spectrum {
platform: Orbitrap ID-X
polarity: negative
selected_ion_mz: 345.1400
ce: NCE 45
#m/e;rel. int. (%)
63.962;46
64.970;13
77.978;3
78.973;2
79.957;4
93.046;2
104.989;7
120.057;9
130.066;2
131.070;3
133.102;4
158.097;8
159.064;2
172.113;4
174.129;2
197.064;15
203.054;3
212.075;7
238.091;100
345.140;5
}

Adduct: [M-H]-
Neutral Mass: 346.1463
Candidate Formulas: C15H16F2N8 (+2.0 ppm), C14H20F6N2O (-2.0 ppm), C17H22N4O2S (+2.7 ppm); 34 CHNOPSFCl formulas within 5 ppm
Formula: C17H22N4O2S
Name: 2,3,5,6-tetramethyl-N-[1-(pyrazin-2-yl)azetidin-3-yl]benzene-1-sulfonamide
Smiles: Cc1cc(C)c(C)c(S(=O)(=O)NC2CN(c3cnccn3)C2)c1C
